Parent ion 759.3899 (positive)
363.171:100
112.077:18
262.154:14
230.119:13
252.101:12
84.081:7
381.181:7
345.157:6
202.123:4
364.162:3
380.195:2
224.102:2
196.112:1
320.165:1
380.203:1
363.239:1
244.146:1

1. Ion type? [2M+H]+
2. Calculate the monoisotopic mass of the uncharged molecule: 379.1896
3. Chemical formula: C22H25N3O3
4. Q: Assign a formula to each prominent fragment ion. 363.171 C22H23N2O3+, 262.154 C14H20N3O2+, 230.119 C14H16NO2+, 112.077 C6H10NO+, 84.081 C5H10N+
5. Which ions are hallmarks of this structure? 84.081 = tetrahydropyridinium (piperidine type)
6. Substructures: amide, benzene ring, piperidine
7. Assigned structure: c1c(C(N)=O)ccc(C)c1NC(=O)C1CCCN(C(=O)Cc2ccccc2)C1
8. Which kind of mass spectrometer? Bruker timsTOF Pro 2
9. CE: 60 eV
10. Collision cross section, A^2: 267.5
